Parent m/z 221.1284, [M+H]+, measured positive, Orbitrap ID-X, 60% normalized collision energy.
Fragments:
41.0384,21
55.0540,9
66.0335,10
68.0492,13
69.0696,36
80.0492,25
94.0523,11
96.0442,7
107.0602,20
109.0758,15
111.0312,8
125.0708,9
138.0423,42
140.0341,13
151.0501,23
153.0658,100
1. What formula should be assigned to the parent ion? C12H17N2O2+
2. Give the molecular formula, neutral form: C12H16N2O2
3. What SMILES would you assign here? CN(c1cc(C(=O)O)ccn1)C1CCCC1
4. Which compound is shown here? 2-[cyclopentyl(methyl)amino]pyridine-4-carboxylic acid
